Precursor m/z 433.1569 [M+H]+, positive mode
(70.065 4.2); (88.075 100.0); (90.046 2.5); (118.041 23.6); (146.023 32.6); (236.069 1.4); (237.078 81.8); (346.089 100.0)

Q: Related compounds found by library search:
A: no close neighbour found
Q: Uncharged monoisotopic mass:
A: 432.1508
Q: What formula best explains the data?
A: C25H24N2O3S
Q: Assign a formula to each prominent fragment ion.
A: 346.089 C21H16NO2S+; 237.078 C15H11NO2+; 88.075 C4H10NO+
Q: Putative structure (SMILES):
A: O=C(Nc1ccccc1C(=O)N1CCOCC1)c1ccc(CSc2ccccc2)cc1
Q: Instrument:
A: Orbitrap ID-X
Q: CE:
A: NCE 15/20/60 merged
